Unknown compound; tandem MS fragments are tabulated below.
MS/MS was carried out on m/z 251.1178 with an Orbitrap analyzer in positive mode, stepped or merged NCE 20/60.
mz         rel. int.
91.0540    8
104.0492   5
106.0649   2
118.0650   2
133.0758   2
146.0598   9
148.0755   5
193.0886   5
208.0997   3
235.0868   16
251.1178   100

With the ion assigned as [M+H]+, the free molecule has mass 251.1178 - 1.0073 = 250.1105.
Neutral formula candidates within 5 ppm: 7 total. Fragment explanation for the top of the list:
C8H15F5N2O +0.3 ppm, 28%
C16H14N2O -0.4 ppm, 100%
C6H12F2N8O +1.2 ppm, 72%
C8H16ClFN6 -1.5 ppm, 52%
C13H15FN2O2 -4.9 ppm, 91%
The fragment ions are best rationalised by C16H14N2O (delta -0.4 ppm, RDBE 11).
Interpreting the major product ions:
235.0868 C15H11N2O+, loss of CH4
91.0540 C7H7+, loss of C9H8N2O; benzyl/tropylium
Portions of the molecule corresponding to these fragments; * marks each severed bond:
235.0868 *n1c(Cc2ccccc2)nc(=O)c2ccccc21
91.0540 *Cc1ccccc1
Answer: Arborine; C16H14N2O; Cn1c(Cc2ccccc2)nc(=O)c2ccccc21
What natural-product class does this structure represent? Alkaloids / Anthranilic acid alkaloids
Known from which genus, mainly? Glycosmis
